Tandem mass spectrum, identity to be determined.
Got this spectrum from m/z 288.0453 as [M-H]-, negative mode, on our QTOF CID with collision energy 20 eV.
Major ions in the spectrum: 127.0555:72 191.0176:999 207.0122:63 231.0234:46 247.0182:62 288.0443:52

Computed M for [M-H]-: 288.0453 + 1.0073 = 289.0526
Of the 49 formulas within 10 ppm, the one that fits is C13H11N3O3S (+1.6 ppm, RDBE 10).
Fragment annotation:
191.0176 C10H7O2S-, loss of C3H3N3O
127.0555 C10H7-, loss of C3H3N3O3S
Substructures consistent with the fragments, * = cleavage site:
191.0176 *S(=O)(=O)c1ccc2ccccc2c1
127.0555 *c1ccc2ccccc2c1
Structure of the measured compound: N-(4-methyl-1,2,5-oxadiazol-3-yl)naphthalene-2-sulfonamide, C13H11N3O3S, c1cccc2ccc(S(=O)(=O)Nc3nonc3C)cc12.
